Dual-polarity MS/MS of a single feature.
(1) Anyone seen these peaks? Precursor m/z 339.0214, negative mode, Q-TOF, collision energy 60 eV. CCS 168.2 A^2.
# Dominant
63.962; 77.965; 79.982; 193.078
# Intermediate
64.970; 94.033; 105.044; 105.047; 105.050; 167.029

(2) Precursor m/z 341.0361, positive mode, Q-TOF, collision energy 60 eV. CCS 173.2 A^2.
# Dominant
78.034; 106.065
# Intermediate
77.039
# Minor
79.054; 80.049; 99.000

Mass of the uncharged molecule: 340.0287 from 339.0214 as [M-H]-; 340.0288 from 341.0361 as [M+H]+.
1. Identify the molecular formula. C14H13ClN2O4S
2. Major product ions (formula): from the [M+H]+ precursor, 106.065 C7H8N+; 79.054 C6H7+; 78.034 C5H4N+; 77.039 C6H5+
3. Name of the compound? 4-chloro-3-{[1-(pyridin-2-yl)ethyl]sulfamoyl}benzoic acid
4. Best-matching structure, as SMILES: CC(NS(=O)(=O)c1cc(C(=O)O)ccc1Cl)c1ccccn1
